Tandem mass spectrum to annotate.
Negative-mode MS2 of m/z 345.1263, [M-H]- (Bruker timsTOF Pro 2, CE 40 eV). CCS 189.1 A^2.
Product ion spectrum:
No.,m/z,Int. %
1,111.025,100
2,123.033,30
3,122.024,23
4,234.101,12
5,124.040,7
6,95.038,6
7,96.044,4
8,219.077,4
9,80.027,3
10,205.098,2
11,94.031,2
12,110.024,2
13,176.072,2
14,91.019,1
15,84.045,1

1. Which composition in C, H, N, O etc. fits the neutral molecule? C18H19FN2O4
2. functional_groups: amide; lactam; benzene ring; furan; aryl fluoride
3. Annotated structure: CN1CC(NC(=O)c2ccc(COc3ccc(F)cc3)o2)CCC1=O
4. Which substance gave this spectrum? 5-[(4-fluorophenoxy)methyl]-N-(1-methyl-6-oxopiperidin-3-yl)furan-2-carboxamide
